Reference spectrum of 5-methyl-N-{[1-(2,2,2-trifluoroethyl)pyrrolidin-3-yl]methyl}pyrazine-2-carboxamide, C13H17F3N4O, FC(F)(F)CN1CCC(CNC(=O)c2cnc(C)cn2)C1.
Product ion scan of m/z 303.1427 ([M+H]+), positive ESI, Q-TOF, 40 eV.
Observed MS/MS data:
over 30% | 93.045 [C5H5N2+], 112.037 [C3H5F3N+], 121.040 [C6H5N2O+], 123.056 [C6H7N2O+], 164.069 [C7H9F3N+], 166.085 [C7H11F3N+]
5 to 30% | 92.031 [C3H4F2N+], 107.061, 110.022 [C3H3F3N+], 134.072, 138.053 [C5H7F3N+], 150.065 [C7H8N3O+]
